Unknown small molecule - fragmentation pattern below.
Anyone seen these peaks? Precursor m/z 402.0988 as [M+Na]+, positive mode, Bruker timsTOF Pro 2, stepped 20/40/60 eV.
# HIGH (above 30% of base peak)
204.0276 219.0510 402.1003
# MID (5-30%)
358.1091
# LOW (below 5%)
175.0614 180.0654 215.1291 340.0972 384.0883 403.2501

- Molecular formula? C18H21NO6S
- Substance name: 3,4-dimethoxy-5-[4-(propan-2-yl)benzenesulfonamido]benzoic acid
- Putative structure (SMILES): COc1cc(C(=O)O)cc(NS(=O)(=O)c2ccc(C(C)C)cc2)c1OC
